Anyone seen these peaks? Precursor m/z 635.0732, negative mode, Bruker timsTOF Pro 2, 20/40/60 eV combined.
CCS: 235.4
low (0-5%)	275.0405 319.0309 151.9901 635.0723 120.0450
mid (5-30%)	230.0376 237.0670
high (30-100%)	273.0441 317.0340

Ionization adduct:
[2M-H]-
Neutral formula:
C15H11ClN2O4
Exercise: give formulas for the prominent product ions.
317.0340 C15H10ClN2O4-, 273.0441 C14H10ClN2O2-, 237.0670 C14H9N2O2-, 230.0376 C13H9ClNO-
What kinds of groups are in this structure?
carboxylic acid, amide, benzene ring, aryl chloride
Structure, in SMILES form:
NC(=O)c1cccc(C(=O)Nc2ccc(Cl)c(C(=O)O)c2)c1
